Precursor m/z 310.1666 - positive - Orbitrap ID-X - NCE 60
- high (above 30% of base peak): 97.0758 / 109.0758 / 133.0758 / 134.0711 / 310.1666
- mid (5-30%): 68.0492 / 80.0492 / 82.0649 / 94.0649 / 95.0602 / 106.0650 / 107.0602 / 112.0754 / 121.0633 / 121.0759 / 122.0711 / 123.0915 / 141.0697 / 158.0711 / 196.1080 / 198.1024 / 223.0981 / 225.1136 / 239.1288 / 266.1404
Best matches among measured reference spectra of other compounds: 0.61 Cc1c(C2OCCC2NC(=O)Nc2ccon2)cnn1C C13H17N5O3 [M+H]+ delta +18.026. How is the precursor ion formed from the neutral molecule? [M+H]+. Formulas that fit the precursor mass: C9H21ClFN9 (+0.2 ppm), C14H28FNOS2 (-1.0 ppm), C17H19N5O (+1.2 ppm), C15H24N3O2P (-4.2 ppm); 10 CHNOPSFCl formulas within 5 ppm. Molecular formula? C17H19N5O. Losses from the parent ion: C4H9NO (morpholine) to 223.0981. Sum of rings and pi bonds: 11. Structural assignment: Cc1ccc(-c2nc3nc(C)cc(N4CCOCC4)n3n2)cc1.
